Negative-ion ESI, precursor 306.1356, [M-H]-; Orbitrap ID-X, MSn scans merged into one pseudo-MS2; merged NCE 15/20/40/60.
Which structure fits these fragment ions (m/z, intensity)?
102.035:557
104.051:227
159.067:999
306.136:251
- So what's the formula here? C17H17N5O
- Main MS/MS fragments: 159.067 C8H7N4-, 104.051 C7H6N-, 102.035 C7H4N-
- Which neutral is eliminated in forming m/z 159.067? C9H9NO
- What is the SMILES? CC(NC(=O)Cn1nnc(-c2ccccc2)n1)c1ccccc1
